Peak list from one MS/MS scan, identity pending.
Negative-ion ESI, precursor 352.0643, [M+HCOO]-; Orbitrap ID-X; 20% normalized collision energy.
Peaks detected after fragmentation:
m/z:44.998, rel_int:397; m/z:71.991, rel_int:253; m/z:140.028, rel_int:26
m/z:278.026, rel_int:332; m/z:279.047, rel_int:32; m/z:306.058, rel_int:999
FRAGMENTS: 306.058 C13H13ClN5S-; 279.047 C12H12ClN4S-; 278.026 C11H9ClN5S-; 71.991 C2H2NS-
NEUTRAL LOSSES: CH2O2 (formic acid from the adduct) to 306.058
FORMULA: C13H14ClN5S
RDBE: 9
SMILES: CCn1c(CNc2ccc(Cl)cc2)nnc1SCC#N
